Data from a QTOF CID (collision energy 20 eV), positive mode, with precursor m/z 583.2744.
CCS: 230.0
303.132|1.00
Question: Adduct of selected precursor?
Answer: [2M+Na]+
Question: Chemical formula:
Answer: C14H20N2O4
Question: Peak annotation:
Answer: 303.132 C14H20N2NaO4+
